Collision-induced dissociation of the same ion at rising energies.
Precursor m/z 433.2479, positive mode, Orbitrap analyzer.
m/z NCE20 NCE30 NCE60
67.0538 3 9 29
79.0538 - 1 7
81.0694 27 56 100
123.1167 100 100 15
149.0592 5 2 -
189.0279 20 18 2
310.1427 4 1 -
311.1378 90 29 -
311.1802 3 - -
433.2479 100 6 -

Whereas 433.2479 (C22H33F4N2O2+) is the most intense fragment under gentle conditions, 81.0694 (C6H9+) prevails under harsh ones.
adduct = [M+H]+
fragments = 311.1378 C13H19F4N2O2+, 189.0279 C4H5F4N2O2+, 123.1167 C9H15+, 81.0694 C6H9+, 67.0538 C5H7+
formula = C22H32F4N2O2
smiles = CC(NC(=O)C(F)(F)C(F)(F)C(=O)NC(C)C1CC2CCC1C2)C1CC2CCC1C2
